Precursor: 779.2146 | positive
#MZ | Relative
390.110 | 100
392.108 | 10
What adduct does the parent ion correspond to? [2M+H]+
Mass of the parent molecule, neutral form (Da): 389.1030
From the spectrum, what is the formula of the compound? C20H20ClNO5
MS2 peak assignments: 390.110 C20H21ClNO5+
Ring/double-bond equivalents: 11
Instrument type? Bruker timsTOF Pro 2
Energy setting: 20 eV
CCS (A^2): 263.7
